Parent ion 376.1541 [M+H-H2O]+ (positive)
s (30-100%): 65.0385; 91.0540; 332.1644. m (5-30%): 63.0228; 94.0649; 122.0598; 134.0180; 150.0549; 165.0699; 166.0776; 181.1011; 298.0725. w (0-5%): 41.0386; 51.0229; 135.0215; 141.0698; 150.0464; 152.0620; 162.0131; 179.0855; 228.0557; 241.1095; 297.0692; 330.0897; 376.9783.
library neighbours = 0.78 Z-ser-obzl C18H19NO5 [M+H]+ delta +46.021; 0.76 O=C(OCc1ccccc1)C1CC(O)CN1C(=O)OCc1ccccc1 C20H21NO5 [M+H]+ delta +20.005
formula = C23H23NO5
precursor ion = C23H22NO4+
smiles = NC(C(=O)O)C(O)c1ccc(OCc2ccccc2)c(OCc2ccccc2)c1
instrument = Orbitrap ID-X, MSn scans merged into one pseudo-MS2
collision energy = NCE 20/30/40/60 merged
